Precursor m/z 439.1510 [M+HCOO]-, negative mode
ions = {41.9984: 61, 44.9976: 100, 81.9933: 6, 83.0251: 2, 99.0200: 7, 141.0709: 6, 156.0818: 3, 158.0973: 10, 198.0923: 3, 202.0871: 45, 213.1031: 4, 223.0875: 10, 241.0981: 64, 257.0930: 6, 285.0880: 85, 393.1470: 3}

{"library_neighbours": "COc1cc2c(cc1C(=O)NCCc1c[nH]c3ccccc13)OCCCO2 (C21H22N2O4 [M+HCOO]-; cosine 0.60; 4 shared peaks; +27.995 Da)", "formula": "C22H22N2O5", "diagnostic_ions": "41.9984 = cyanate", "rdbe": "13", "smiles": "C(=O)(CNC(=O)OCc1ccccc1)N1CCC2(CC1)OC(=O)c1ccccc12", "instrument": "Orbitrap ID-X, MSn scans merged into one pseudo-MS2", "collision_energy": "NCE 15/20/40/60 merged"}
